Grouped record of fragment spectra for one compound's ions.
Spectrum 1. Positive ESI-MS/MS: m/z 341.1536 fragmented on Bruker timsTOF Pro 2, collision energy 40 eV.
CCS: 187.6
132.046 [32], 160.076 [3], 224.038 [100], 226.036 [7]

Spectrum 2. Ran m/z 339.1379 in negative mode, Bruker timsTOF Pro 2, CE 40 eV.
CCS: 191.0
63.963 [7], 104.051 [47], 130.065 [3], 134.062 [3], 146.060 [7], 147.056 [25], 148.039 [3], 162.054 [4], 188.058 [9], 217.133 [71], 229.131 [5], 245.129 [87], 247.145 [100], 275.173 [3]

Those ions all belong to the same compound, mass 340.1463 from 341.1536 as [M+H]+; 340.1452 from 339.1379 as [M-H]-.
Predicted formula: C16H24N2O4S. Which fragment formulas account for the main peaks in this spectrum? from the [M+H]+ precursor, 224.038 C10H10NO3S+, 132.046 C8H6NO+. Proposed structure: CC(C)CC(CO)NC(=O)c1ccc(N2CCCS2(=O)=O)cc1.
